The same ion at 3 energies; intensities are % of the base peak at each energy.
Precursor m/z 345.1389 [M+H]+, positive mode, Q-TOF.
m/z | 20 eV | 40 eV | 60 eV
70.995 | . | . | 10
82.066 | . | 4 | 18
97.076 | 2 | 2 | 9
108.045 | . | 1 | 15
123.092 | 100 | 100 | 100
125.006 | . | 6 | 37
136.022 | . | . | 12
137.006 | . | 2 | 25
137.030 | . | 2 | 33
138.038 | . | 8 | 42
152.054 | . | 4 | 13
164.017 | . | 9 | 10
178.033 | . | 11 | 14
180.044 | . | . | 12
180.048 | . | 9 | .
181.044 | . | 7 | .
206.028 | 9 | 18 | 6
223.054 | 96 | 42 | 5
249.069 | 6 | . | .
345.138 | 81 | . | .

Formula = C17H20N4O2S
Smiles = Cc1ccc(-c2nc(C)c(C(=O)NC(C)c3cnn(C)c3C)s2)o1
